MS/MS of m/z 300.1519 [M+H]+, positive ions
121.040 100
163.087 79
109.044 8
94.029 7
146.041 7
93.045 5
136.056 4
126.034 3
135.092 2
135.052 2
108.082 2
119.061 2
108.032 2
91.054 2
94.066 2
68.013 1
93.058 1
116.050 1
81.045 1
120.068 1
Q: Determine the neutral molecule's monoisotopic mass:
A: 299.1434
Q: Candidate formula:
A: C17H18FN3O
Q: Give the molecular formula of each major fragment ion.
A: 163.087 C9H11N2O+, 146.041 C9H5FN+, 121.040 C6H5N2O+, 109.044 C7H6F+, 93.045 C5H5N2+
Q: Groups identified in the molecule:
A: amide, benzene ring, pyrazole, aryl fluoride
Q: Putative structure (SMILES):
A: CC1CCn2ncc(C(=O)N3CCc4cc(F)ccc43)c2C1
Q: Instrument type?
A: Bruker timsTOF Pro 2
Q: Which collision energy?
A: 60 eV
